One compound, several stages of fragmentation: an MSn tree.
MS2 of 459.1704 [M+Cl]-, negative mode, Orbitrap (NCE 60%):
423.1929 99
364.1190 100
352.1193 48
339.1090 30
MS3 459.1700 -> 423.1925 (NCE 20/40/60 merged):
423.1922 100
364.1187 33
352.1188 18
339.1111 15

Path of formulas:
C25H24ClN6O- -(ClH)-> C25H23N6O-
1. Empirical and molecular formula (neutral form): C25H24N6O
2. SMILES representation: CN1CCN(c2ccc3nc(-c4ccc5nc(-c6cccc(O)c6)[nH]c5c4)[nH]c3c2)CC1
3. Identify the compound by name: meta-Hoechst
